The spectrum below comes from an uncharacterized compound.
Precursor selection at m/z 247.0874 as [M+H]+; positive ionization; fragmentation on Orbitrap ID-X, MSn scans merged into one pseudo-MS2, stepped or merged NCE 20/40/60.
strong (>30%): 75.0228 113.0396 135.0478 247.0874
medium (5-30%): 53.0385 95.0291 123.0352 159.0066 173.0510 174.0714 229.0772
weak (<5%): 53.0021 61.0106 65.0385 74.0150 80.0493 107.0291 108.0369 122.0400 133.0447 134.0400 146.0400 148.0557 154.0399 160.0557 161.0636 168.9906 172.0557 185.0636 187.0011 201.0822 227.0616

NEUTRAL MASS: 246.0805
PRECURSOR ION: C13H12FN2O2+
FRAGMENTS: 229.0772 C13H10FN2O+, 173.0510 C10H6FN2+, 95.0291 C6H4F+, 75.0228 C6H3+
NEUTRAL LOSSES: H2O (water) to 229.0772
FORMULA: C13H11FN2O2
RDBE: 9
GROUPS: carboxylic acid; benzene ring; pyrazole; aryl fluoride
SMILES: c1(C(=O)O)nn(-c2cccc(F)c2)c2c1CCC2
